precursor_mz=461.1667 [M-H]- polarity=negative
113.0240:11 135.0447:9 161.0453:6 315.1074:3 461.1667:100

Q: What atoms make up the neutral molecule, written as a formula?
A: C20H30O12
Q: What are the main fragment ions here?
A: 161.0453 C6H9O5-, 135.0447 C8H7O2-, 113.0240 C5H5O3-
Q: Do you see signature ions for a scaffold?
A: 113.0240 = hexuronic-acid or hexose ring fragment
Q: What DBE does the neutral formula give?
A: 6
Q: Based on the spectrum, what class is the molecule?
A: Organic oxygen compounds / Organooxygen compounds
Q: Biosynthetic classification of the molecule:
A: Shikimates and Phenylpropanoids / Phenylethanoids (C6-C2)
Q: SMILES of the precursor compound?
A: CC1OC(OC2C(O)C(CO)OC(OCCc3ccc(O)c(O)c3)C2O)C(O)C(O)C1O
Q: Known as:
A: Verbasoside
Q: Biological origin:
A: Rehmannia glutinosa, Barleria strigosa, Phyla dulcis and others
Q: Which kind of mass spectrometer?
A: Orbitrap ID-X
Q: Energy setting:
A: NCE 20
